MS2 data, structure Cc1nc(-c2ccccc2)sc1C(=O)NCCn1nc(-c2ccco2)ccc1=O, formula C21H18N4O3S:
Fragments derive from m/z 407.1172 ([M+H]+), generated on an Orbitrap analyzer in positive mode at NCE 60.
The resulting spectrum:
masses = [44.979,70.995,104.049,121.011,133.011,174.037,176.053,189.066,202.032,245.074]
heights = [3,28,2,2,14,100,7,16,59,4]
